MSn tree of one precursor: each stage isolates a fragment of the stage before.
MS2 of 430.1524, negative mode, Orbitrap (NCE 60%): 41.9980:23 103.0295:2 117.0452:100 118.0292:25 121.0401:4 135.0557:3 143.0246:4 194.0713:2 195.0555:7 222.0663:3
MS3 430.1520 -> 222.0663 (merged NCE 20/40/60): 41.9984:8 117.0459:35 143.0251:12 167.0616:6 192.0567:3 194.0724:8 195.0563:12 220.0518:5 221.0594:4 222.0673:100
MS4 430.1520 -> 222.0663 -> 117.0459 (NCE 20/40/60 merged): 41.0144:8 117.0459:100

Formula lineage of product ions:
C23H20N5O4- -(C10H12N2O3)-> C13H8N3O- -(C6H3NO)-> C7H5N2-
Adduct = [M-H]-
Formula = C23H21N5O4
Smiles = COc1ccccc1C=NNC(=O)c1cccc(C(=O)NN=Cc2ccccc2OC)n1
